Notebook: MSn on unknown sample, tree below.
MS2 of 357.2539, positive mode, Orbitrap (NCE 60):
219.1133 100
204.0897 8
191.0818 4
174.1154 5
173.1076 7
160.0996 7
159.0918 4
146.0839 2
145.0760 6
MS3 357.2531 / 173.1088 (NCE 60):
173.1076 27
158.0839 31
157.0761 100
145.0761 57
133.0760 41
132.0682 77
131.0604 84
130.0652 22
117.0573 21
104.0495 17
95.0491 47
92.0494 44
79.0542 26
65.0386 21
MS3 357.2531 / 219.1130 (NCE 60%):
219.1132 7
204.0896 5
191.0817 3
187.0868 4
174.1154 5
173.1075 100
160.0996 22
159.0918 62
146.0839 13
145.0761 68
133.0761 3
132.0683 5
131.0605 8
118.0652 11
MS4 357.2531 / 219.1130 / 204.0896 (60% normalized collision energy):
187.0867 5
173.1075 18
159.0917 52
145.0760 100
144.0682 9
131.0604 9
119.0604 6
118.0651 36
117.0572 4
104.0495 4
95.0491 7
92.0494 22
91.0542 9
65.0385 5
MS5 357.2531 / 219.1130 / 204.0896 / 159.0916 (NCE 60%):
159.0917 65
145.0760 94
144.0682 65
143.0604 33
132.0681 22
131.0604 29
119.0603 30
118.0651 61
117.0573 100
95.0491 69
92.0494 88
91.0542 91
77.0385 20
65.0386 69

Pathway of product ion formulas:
C22H33N2O2+, minus C10H18 gives C12H15N2O2+, minus CH3 gives C11H12N2O2+, minus CHO2 gives C10H11N2+
{"adduct": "[M]+", "formula": "C22H33N2O2+", "smiles": "CCc1n(CC(=O)OC2CC(C)CCC2C(C)C)c2ccccc2[n+]1C"}
